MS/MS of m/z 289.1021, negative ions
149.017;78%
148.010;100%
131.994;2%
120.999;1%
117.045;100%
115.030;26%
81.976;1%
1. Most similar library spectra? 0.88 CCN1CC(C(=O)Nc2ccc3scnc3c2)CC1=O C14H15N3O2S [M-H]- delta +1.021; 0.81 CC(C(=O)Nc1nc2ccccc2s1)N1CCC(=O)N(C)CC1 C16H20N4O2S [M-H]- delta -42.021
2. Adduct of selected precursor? [M-H]-
3. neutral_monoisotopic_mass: 290.1089
4. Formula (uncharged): C15H18N2O2S
5. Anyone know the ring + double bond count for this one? 8
6. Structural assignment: O=C(CC1(O)CCCCC1)Nc1ccc2sncc2c1
7. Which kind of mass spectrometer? Bruker timsTOF Pro 2
8. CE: 60 eV
9. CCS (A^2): 191.8
